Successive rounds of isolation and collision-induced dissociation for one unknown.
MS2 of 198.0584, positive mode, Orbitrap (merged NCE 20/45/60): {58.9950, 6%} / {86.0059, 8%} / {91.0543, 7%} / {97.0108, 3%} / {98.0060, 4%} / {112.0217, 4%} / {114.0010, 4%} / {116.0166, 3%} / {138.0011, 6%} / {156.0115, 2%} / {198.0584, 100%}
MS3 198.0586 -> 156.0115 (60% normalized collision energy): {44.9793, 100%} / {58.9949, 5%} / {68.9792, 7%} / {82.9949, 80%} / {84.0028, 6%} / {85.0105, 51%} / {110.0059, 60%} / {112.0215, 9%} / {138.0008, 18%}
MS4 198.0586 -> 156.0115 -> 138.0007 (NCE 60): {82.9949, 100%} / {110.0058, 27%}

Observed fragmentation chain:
C9H12NO2S+ -(C3H6)-> C6H6NO2S+ -(H2O)-> C6H4NOS+
1. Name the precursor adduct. [M+H]+
2. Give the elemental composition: C9H11NO2S
3. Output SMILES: O=C(O)c1scnc1C1CCCC1
